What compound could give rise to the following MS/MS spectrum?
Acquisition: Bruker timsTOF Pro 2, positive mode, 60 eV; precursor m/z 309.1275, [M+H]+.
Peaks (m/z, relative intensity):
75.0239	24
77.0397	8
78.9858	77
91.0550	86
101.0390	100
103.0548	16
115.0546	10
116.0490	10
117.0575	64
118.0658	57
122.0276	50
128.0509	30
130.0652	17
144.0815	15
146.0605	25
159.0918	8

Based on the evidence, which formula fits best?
C15H20N2O3S
Resolved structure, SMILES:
C#Cc1cccc(N(C(=O)CN(C)S(C)(=O)=O)C(C)C)c1
